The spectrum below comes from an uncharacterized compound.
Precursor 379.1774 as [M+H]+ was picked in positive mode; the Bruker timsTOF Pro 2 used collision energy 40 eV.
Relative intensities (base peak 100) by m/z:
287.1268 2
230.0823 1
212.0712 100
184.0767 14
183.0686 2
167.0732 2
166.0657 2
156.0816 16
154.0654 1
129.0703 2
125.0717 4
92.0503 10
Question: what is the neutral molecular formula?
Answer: C21H22N4O3
Question: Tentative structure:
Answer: n1cccc(COc2cccc(C(=O)N3CCOC(Cn4cccn4)C3)c2)c1
Question: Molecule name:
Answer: 2-[(1H-pyrazol-1-yl)methyl]-4-{3-[(pyridin-3-yl)methoxy]benzoyl}morpholine
